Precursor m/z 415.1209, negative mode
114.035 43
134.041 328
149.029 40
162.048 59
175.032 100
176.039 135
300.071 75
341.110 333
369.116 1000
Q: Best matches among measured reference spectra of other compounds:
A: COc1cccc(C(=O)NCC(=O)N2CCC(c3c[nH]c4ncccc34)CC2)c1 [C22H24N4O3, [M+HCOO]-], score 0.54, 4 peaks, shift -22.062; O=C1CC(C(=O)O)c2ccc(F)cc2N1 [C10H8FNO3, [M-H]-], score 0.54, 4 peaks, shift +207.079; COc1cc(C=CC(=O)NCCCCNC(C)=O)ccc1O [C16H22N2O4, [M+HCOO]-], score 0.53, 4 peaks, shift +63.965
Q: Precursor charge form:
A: [M+HCOO]-
Q: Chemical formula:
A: C19H16F2N4O2
Q: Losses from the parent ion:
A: CH2O2 (formic acid from the adduct) to 369.116
Q: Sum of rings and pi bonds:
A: 13
Q: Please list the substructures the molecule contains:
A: amide; benzene ring; aryl fluoride
Q: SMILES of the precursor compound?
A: O=C(NC1CCCOc2cc(F)ccc21)c1cn(-c2ccc(F)cc2)nn1
Q: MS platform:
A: Bruker timsTOF Pro 2
Q: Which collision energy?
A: 20/40/60 eV combined
Q: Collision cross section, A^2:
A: 197.1
